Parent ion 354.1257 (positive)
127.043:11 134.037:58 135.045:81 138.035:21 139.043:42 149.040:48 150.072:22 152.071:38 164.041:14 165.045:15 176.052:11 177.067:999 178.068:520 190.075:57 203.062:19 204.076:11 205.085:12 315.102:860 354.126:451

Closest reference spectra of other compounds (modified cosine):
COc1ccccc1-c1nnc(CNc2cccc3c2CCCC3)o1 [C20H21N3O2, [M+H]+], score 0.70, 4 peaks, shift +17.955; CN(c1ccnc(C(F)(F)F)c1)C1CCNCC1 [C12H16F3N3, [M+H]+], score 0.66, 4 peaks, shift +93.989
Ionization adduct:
[M+H]+
Calc. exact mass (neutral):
353.1176
Determine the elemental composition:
C19H16FN3O3
Major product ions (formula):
315.102 C16H14FN3O3+, 178.068 C10H9FNO+, 149.040 C9H6FO+, 139.043 C7H6FNO+
Any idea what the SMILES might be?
c1(-c2nnc(CNc3cc(F)ccc3OCC#C)o2)ccccc1OC
Which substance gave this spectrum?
5-fluoro-N-{[5-(2-methoxyphenyl)-1,3,4-oxadiazol-2-yl]methyl}-2-(prop-2-yn-1-yloxy)aniline
Instrument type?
Bruker timsTOF Pro 2
Collision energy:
20 eV
Collision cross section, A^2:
181.9
